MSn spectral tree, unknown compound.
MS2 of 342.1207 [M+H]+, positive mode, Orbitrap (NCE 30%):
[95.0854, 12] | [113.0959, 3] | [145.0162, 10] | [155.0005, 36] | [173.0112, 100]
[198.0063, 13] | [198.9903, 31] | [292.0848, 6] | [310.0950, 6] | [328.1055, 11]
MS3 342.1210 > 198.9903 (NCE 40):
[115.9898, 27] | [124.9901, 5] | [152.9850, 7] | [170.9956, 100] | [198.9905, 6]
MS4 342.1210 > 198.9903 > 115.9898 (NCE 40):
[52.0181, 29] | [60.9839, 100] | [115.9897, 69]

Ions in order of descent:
C15H21ClN3O4+ -(C8H17NO)-> C7H4ClN2O3+
Q: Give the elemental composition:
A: C15H20ClN3O4
Q: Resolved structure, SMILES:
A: COC(=O)c1ncc(NC(=O)NCC2CCCC(C)O2)cc1Cl
